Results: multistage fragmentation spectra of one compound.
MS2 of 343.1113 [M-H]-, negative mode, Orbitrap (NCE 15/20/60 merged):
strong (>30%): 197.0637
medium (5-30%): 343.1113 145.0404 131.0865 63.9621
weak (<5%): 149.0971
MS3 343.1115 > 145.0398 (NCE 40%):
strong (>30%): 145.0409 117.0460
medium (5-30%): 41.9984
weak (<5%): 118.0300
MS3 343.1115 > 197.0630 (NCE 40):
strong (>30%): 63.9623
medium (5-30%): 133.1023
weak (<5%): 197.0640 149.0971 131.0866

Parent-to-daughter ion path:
C18H19N2O3S- -(C10H14O2S)-> C8H5N2O-
C18H19N2O3S- -(C8H6N2O)-> C10H13O2S-
Question: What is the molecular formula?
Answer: C18H20N2O3S
Question: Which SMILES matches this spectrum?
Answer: CCC(C)c1ccc(S(=O)(=O)N2CC(=O)Nc3ccccc32)cc1
